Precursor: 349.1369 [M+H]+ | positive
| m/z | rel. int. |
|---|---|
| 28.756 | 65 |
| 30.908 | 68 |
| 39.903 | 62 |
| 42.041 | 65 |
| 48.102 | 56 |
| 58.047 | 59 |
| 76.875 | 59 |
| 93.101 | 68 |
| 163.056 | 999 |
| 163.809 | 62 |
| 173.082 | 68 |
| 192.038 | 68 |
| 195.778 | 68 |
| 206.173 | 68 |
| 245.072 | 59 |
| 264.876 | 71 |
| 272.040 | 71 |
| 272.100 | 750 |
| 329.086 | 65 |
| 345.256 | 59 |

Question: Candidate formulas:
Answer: C15H19F3N2O4 (-0.2 ppm), C13H24N4O3S2 (+1.8 ppm), C8H19F3N8O2S (-2.2 ppm), C9H22ClFN6O5 (-8.0 ppm); 85 CHNOPSFCl formulas within 10 ppm
Question: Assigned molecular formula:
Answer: C13H24N4O3S2
Question: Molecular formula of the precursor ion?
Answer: C13H25N4O3S2+
Question: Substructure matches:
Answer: amide; tertiary amine; sulfonamide; thioether; piperazine
Question: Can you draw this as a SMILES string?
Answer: CN1CCN(S(=O)(=O)N2CSCC2C(=O)N(C)C2CC2)CC1
Question: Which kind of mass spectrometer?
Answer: Bruker timsTOF Pro 2
Question: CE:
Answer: 20 eV
Question: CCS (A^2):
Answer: 258.4
